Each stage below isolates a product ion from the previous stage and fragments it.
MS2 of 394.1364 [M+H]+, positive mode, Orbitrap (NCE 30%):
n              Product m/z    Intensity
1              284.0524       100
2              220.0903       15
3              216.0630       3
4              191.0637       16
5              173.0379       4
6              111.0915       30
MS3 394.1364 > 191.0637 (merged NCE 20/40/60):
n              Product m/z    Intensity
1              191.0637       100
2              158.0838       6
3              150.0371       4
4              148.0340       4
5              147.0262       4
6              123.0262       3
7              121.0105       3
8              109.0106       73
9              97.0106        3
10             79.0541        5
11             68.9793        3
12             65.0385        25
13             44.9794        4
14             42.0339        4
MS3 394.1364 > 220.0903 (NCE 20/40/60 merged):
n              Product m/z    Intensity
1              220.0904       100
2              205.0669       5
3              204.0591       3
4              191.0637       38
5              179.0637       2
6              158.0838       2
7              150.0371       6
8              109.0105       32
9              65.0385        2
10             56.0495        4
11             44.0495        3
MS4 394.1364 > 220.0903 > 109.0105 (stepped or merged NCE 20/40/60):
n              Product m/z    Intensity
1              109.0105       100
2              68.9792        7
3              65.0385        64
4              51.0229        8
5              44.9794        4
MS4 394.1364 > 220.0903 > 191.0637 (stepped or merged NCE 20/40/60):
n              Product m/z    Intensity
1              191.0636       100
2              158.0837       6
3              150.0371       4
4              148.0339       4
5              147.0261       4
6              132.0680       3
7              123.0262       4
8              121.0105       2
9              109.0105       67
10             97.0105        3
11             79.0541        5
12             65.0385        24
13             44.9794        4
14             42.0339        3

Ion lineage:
C17H24N5O2S2+ -(C7H13N3O2S)-> C10H11N2S+
C17H24N5O2S2+ -(C6H10N2O2S)-> C11H14N3S+ -(CH3N)-> C10H11N2S+
1. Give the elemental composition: C17H23N5O2S2
2. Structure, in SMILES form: c1(-c2c(C)nn(CCNS(=O)(=O)c3c(C)nn(C)c3C)c2C)ccsc1
